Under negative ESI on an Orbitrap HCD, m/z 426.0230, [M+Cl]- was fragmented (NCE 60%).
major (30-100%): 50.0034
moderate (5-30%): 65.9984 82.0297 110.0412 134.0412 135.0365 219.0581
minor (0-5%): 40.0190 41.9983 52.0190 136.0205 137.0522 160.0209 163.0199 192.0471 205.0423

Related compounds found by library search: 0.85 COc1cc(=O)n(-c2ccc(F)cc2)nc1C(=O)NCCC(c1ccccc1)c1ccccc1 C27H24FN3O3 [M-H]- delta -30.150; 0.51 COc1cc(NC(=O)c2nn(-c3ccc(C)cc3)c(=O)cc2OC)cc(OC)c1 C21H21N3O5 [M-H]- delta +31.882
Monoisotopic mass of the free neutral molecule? 391.0535
What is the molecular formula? C18H12ClF2N3O3
Formula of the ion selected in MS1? C18H12Cl2F2N3O3-
What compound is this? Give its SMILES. COc1cc(=O)n(-c2ccc(F)cc2)nc1C(=O)Nc1ccc(F)c(Cl)c1
